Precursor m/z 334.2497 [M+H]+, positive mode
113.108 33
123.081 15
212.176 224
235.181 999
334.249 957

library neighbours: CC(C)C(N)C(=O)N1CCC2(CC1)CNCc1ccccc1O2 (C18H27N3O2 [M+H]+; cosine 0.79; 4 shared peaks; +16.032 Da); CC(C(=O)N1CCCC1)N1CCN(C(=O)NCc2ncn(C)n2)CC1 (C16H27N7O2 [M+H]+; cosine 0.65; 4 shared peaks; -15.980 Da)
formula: C19H31N3O2
fragments: 235.181 C14H23N2O+; 212.176 C11H22N3O+; 113.108 C6H13N2+
smiles: CC(C(=O)N1CCCC1)N1CCN(C(=O)CC2=CCCCC2)CC1
instrument: Bruker timsTOF Pro 2
collision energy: 20 eV
ccs: 188.5
